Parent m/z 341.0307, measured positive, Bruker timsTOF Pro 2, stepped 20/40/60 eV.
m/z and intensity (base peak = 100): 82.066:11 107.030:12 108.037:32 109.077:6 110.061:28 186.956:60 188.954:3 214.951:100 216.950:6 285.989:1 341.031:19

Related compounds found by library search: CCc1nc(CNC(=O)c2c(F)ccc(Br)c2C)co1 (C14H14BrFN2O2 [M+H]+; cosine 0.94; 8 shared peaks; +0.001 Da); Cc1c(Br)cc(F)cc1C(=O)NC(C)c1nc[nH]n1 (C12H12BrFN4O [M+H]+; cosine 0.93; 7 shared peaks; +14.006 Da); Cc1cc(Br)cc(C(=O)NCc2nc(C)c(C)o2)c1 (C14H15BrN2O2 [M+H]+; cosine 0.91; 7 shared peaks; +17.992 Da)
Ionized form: [M+H]+
Which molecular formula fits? C14H14BrFN2O2
What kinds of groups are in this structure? amide, benzene ring, aryl fluoride, aryl bromide
Canonical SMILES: CCc1nc(CNC(=O)c2cc(F)cc(Br)c2C)co1
Assigned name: 3-bromo-N-[(2-ethyl-1,3-oxazol-4-yl)methyl]-5-fluoro-2-methylbenzamide
